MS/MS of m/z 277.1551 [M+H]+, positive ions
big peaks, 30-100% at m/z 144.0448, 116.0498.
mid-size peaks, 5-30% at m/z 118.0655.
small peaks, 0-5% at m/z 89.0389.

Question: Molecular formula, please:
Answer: C15H20N2O3
Question: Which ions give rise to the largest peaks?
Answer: 144.0448 C9H6NO+; 118.0655 C8H8N+; 116.0498 C8H6N+
Question: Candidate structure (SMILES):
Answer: COCC(C)(CCO)NC(=O)c1ccc2[nH]ccc2c1
Question: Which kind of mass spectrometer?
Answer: Bruker timsTOF Pro 2
Question: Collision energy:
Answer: 40 eV
Question: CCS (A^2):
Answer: 164.9
